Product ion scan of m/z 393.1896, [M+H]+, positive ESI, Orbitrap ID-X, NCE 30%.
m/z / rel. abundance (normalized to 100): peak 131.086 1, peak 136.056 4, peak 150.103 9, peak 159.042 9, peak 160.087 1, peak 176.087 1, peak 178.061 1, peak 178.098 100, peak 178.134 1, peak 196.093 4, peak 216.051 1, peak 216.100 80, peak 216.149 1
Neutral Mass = 392.1824
Fragments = 216.100 C11H13F3N+; 178.098 C9H12N3O+; 159.042 C8H6F3+
Formula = C20H23F3N4O
Groups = amide, primary amine, benzene ring, pyrazole, trifluoromethyl
Smiles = c1nn2c(c1C(=O)N(Cc1ccccc1C(F)(F)F)C1CC1)C(CN)CCC2
